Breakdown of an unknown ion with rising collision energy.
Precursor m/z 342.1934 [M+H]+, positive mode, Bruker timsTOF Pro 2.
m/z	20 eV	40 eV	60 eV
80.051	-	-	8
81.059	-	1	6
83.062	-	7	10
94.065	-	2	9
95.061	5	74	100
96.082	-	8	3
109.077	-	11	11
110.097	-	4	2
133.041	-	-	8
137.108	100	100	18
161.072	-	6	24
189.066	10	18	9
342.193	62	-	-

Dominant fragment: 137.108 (C8H13N2+) at low energy, 95.061 (C5H7N2+) at high energy.
Identify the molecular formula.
C18H23N5O2
Translate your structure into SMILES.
CCn1c(=O)[nH]c2ccc(C(=O)NC(c3cnn(C)c3)C(C)C)cc21
